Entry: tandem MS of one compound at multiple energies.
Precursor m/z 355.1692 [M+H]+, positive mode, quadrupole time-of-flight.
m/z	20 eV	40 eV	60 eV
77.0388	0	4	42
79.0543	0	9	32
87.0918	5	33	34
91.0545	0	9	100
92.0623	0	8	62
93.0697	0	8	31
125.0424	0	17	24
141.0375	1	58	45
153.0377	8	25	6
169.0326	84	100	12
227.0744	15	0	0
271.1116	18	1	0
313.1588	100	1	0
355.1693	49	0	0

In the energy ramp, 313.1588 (C15H25N2O3S+) starts as the base peak and 91.0545 (C7H7+) ends as it.
Fragmentation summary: 313.1588 C15H25N2O3S+; 271.1116 C12H19N2O3S+; 227.0744 C11H15O3S+; 169.0326 C8H9O2S+; 153.0377 C8H9OS+; 141.0375 C7H9OS+; 125.0424 C7H9S+; 93.0697 C7H9+
Formula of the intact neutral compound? C17H26N2O4S
Assigned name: 1-[4-(4,5-dimethyl-2-propoxybenzenesulfonyl)piperazin-1-yl]ethan-1-one
Connectivity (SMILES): CCCOc1cc(C)c(C)cc1S(=O)(=O)N1CCN(C(C)=O)CC1
